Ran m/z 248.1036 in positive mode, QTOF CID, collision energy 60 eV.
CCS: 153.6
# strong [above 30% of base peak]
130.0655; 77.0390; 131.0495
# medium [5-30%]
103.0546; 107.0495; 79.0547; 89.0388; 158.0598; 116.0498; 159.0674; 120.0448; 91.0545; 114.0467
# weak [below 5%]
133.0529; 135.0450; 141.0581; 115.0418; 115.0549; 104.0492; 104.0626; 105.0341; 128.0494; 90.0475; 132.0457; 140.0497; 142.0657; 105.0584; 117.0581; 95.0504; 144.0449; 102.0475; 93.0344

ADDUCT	[M+H]+
FORMULA	C12H13N3O3
SMILES	CNC(=O)Cc1noc(-c2cccc(O)c2C)n1
